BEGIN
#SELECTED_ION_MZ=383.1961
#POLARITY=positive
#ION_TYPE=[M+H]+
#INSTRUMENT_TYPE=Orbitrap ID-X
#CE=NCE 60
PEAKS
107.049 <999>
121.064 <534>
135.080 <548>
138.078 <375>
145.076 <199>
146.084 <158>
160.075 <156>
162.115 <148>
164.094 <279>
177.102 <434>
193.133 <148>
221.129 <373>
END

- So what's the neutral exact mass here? 382.1893
- Deduce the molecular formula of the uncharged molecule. C22H26N2O4
- Formula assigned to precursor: C22H27N2O4+
- Identify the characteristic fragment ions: 107.049 = hydroxybenzyl
- Which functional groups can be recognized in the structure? amide, lactam, methoxy, benzene ring
- Output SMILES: c1c(NC(=O)Cc2ccc(OCC)cc2)ccc(N2CCCCC2=O)c1OC
